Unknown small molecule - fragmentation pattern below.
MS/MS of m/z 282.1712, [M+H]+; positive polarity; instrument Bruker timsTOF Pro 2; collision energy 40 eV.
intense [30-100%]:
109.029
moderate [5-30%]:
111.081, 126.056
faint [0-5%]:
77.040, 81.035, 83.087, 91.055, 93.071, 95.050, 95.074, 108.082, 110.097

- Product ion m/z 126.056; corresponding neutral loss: C9H16O2
- Formula: C15H23NO4
- Compute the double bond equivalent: 5
- Detected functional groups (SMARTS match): amide; alcohol; furan
- What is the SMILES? O=C(NC1(CO)CC(OCC)C1(C)C)c1occc1C
